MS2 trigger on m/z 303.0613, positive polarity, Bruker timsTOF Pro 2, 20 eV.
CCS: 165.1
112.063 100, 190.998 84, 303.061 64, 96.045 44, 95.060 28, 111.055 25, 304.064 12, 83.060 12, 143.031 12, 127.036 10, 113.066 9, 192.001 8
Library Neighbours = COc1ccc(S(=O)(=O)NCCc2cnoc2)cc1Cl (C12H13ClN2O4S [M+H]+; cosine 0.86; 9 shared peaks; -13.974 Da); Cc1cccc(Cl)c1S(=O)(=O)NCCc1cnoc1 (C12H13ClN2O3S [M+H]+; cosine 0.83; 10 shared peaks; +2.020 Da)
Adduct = [M+H]+
Neutral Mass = 302.0537
Formula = C12H12F2N2O3S
Fragments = 190.998 C7H5F2O2S+; 127.036 C7H5F2+; 112.063 C5H8N2O+; 111.055 C5H7N2O+; 96.045 C5H6NO+; 95.060 C5H7N2+; 83.060 C4H7N2+
Smiles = c1cc(C)c(F)c(F)c1S(=O)(=O)NCCc1cnoc1
Name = 2,3-difluoro-4-methyl-N-[2-(1,2-oxazol-4-yl)ethyl]benzene-1-sulfonamide
